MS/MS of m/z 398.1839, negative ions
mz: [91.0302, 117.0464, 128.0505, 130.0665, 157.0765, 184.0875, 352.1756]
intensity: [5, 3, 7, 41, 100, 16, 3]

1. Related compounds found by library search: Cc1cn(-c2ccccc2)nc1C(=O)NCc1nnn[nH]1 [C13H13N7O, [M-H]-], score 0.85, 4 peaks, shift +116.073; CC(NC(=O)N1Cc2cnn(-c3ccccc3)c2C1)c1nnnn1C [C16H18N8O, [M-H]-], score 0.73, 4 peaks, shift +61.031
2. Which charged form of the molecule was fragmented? [M+HCOO]-
3. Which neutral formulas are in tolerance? C19H23N5O2 (+1.5 ppm), C16H24FN5O3 (-1.8 ppm), C14H23F4N5O (+5.2 ppm), C19H28FNO2S (+9.1 ppm); 35 CHNOPSFCl formulas within 10 ppm
4. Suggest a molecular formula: C19H23N5O2
5. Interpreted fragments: 352.1756 C19H22N5O2-; 184.0875 C11H10N3-; 157.0765 C10H9N2-; 128.0505 C9H6N-; 91.0302 C5H3N2-
6. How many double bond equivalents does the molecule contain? 11
7. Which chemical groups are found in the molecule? lactam; urea; benzene ring; pyrazole
8. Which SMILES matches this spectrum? c12cnn(-c3ccccc3)c1CN(C(=O)NCC1CCN(C)C(=O)C1)C2
9. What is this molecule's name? N-[(1-methyl-2-oxopiperidin-4-yl)methyl]-1-phenyl-1H,4H,5H,6H-pyrrolo[3,4-c]pyrazole-5-carboxamide
10. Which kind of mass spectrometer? Bruker timsTOF Pro 2
11. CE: 40 eV
12. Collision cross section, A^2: 200.1
